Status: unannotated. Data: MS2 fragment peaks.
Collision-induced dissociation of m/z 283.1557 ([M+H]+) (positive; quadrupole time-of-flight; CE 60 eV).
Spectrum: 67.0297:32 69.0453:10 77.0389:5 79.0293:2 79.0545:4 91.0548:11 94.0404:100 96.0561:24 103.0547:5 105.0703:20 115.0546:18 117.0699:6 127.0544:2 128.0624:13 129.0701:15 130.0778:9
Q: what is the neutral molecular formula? C16H18N4O. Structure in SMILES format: Cc1ccccc1C1CCN(C(=O)c2nccnc2N)C1.
